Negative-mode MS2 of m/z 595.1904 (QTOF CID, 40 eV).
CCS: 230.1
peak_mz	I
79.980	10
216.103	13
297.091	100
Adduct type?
[2M-H]-
What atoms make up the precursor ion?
C26H35N4O8S2-
Major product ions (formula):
297.091 C13H17N2O4S-; 79.980 H2NO2S-
The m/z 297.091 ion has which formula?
C13H17N2O4S-
Molecular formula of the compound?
C13H18N2O4S
Degree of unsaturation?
6
Tentative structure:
Cc1oc(S(N)(=O)=O)cc1C(=O)NCC1CC=CCC1
